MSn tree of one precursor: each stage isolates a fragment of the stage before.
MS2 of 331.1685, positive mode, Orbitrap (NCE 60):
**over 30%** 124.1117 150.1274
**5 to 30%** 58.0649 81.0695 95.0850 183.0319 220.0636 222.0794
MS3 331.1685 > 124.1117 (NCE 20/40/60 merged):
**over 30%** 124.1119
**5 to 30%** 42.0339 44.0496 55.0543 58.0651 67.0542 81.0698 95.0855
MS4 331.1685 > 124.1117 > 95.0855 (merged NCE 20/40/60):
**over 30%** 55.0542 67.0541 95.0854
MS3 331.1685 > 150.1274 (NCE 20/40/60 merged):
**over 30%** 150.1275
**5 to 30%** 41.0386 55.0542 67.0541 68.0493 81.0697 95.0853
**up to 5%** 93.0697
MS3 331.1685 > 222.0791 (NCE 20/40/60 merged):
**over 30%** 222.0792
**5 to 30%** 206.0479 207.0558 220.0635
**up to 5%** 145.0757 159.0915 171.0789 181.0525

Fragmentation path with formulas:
C18H24ClN4+ -(C10H10ClN3)-> C8H14N+ -(CH3N)-> C7H11+
C18H24ClN4+ -(C8H8ClN3)-> C10H16N+
C18H24ClN4+ -(C7H11N)-> C11H13ClN3+
1. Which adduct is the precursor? [M+H]+
2. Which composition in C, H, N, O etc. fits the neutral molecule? C18H23ClN4
3. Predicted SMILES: N1(C2CN(c3nc(C)c(Cl)c(C)c3C#N)C2)CC2CCCC2C1
